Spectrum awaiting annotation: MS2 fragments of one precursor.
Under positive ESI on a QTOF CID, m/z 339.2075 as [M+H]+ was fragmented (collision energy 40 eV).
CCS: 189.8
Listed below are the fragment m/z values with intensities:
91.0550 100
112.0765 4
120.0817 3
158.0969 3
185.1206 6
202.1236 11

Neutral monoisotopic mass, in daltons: 338.1994. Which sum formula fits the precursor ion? C21H27N2O2+. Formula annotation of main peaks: 202.1236 C13H16NO+; 185.1206 C13H15N+; 91.0550 C7H7+. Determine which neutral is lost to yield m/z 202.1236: C8H11NO. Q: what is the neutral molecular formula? C21H26N2O2. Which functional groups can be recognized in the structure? amide, alcohol, tertiary amine, benzene ring, pyrrolidine. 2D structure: Cc1ccc(CO)cc1NC(=O)CC1CCN(Cc2ccccc2)C1.
